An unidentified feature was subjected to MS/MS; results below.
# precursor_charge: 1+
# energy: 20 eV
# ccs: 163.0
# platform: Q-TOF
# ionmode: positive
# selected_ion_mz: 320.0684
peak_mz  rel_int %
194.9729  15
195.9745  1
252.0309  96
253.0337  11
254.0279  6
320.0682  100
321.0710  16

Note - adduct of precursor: [M+H]+
Elemental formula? C12H12F3N3O2S
Exam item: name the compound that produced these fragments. 3,4,5-trifluoro-N-methyl-N-[2-(1H-pyrazol-1-yl)ethyl]benzene-1-sulfonamide
Structure, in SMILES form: CN(CCn1cccn1)S(=O)(=O)c1cc(F)c(F)c(F)c1
